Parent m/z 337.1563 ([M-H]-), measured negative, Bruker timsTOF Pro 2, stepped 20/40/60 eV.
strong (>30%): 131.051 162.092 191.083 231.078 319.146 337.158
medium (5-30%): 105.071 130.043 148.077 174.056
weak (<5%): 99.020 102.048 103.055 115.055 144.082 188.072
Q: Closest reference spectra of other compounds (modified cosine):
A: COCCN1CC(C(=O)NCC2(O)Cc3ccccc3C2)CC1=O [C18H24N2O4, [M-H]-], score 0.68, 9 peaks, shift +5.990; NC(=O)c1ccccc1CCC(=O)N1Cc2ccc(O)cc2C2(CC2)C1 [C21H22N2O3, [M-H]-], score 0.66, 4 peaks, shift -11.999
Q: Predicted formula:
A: C20H22N2O3
Q: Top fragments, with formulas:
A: 319.146 C20H19N2O2-; 162.092 C10H12NO-; 131.051 C9H7O-
Q: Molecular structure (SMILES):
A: C1c2ccccc2CC1(O)CNC(=O)NC1CCc2c(O)cccc21
